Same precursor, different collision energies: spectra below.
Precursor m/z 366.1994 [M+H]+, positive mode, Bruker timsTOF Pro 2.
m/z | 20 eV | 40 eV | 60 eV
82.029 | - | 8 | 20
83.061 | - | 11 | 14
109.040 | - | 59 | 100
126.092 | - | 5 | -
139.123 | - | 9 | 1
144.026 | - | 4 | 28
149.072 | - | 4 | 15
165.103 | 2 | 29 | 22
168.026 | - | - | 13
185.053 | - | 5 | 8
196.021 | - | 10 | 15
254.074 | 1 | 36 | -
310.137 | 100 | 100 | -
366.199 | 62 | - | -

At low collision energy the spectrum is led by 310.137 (C15H18F2N3O2+); at high energy, 109.040 (C5H5N2O+) takes over.
Main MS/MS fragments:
310.137 C15H18F2N3O2+, 254.074 C11H10F2N3O2+, 165.103 C9H13N2O+, 144.026 C6H4F2NO+, 109.040 C5H5N2O+, 83.061 C4H7N2+
Elemental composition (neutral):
C19H25F2N3O2
Molecular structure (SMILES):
Cn1cc(C(=O)Nc2cc(F)c(OC(C)(C)C)c(F)c2)c(C(C)(C)C)n1
